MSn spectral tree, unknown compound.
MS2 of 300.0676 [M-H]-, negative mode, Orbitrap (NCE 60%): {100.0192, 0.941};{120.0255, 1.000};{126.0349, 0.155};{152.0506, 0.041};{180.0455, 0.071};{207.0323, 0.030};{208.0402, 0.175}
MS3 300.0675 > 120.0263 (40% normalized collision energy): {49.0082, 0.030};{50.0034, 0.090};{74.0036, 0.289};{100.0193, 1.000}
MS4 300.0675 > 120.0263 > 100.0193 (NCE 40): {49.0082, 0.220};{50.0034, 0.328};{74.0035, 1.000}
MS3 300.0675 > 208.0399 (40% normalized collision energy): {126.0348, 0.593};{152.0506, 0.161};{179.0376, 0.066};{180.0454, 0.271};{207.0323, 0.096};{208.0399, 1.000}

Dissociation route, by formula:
C16H11FNO4- -(C9H8O4)-> C7H3FN- -(FH)-> C7H2N-
C16H11FNO4- -(C3H5FO2)-> C13H6NO2-
Assigned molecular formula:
C16H12FNO4
Translate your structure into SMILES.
CC(Oc1ccc(Oc2ccc(C#N)cc2F)cc1)C(=O)O
Identity:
Cyhalofop
